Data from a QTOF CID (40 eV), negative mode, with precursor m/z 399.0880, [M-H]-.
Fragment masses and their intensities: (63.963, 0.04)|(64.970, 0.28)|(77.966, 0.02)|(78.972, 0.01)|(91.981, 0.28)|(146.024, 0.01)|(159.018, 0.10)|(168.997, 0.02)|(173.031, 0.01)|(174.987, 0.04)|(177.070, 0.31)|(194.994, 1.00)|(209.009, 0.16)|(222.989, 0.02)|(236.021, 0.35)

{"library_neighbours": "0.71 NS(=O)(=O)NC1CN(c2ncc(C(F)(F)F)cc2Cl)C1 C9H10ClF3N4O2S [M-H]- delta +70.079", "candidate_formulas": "C14H20ClF3N4O2S (+1.3 ppm), C12H22ClF4N2O4P (+2.7 ppm), C20H18ClFN4S (+7.0 ppm), C10H16ClF3N10S (+8.0 ppm), C12H16N8O6S (+9.8 ppm); 209 CHNOPSFCl formulas within 10 ppm", "formula": "C14H20ClF3N4O2S", "precursor_ion": "C14H19ClF3N4O2S-", "fragments": "236.021 C8H6ClF3N3-; 209.009 C7H5ClF3N2-; 194.994 C6H3ClF3N2-; 177.070 C6H13N2O2S-; 174.987 C6H2ClF2N2-; 91.981 CH2NO2S-; 64.970 HO2S-; 63.963 O2S-", "smiles": "O=S(=O)(NCCNc1ncc(C(F)(F)F)cc1Cl)N1CCCCCC1", "name": "N-(2-{[3-chloro-5-(trifluoromethyl)pyridin-2-yl]amino}ethyl)azepane-1-sulfonamide"}
